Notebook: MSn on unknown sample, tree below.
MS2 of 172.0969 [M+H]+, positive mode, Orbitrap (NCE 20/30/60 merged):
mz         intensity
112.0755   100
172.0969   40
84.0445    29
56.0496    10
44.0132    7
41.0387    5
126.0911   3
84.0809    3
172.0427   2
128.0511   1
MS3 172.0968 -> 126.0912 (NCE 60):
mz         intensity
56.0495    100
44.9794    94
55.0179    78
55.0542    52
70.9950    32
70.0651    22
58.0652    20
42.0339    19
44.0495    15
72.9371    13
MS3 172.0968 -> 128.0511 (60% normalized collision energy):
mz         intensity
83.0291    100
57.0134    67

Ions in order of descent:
C8H14NO3+ -(CH2O2)-> C7H12NO+
Empirical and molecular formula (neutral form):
C8H13NO3
SMILES:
CCN1C(=O)CCC1CC(=O)O
